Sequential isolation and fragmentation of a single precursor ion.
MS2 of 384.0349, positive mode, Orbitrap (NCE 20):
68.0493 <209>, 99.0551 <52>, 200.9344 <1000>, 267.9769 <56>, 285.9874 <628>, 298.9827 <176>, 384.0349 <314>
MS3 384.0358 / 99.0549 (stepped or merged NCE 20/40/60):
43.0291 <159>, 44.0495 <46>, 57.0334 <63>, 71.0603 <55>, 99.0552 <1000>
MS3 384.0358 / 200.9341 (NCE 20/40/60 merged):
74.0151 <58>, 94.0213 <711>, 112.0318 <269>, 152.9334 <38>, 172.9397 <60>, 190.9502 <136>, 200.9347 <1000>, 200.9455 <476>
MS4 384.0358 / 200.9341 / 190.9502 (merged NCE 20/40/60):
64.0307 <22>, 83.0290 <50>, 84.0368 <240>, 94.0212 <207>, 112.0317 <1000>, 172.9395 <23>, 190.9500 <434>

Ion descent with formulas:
C15H16BrFN3O3+, minus C11H9BrFNO2 gives C4H7N2O+
C15H16BrFN3O3+, minus C8H13N3O2 gives C7H3BrFO+
adduct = [M+H]+
formula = C15H15BrFN3O3
smiles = Fc1cc(Br)cc(C(=O)N2CC(O)CC2c2nnc(CC)o2)c1
